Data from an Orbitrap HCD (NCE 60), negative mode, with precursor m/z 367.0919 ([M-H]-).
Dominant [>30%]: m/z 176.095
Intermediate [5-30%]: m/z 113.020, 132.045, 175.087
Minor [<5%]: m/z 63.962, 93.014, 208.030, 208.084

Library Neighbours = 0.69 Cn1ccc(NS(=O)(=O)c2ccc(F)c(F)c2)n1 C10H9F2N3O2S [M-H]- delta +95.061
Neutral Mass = 368.1006
Formula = C17H18F2N2O3S
Fragments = 176.095 C10H12N2O-, 175.087 C10H11N2O-, 132.045 C8H6NO-, 113.020 C6H3F2-
Smiles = CN(C)C(=O)Cc1ccc(NS(=O)(=O)Cc2cc(F)cc(F)c2)cc1
